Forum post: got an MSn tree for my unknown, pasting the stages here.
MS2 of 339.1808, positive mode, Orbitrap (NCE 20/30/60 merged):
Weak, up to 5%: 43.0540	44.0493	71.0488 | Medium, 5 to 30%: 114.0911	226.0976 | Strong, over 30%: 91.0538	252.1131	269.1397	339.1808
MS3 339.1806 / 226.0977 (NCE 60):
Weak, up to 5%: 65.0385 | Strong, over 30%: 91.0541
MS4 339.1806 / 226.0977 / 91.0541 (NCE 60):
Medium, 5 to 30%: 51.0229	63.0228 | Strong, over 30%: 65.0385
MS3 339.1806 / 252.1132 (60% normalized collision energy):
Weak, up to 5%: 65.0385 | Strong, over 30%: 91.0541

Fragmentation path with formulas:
C19H23N4O2+, minus C6H11NO gives C13H12N3O+, minus C6H5N3O gives C7H7+
C19H23N4O2+, minus C4H9NO gives C15H14N3O+
{"adduct": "[M+H]+", "formula": "C19H22N4O2", "smiles": "CCCC(=O)NCCn1c(=O)n(Cc2ccccc2)c2cccnc21", "name": "N-(2-{1-BENZYL-2-OXO-1H,2H,3H-IMIDAZO[4,5-B]PYRIDIN-3-YL}ETHYL)BUTANAMIDE"}
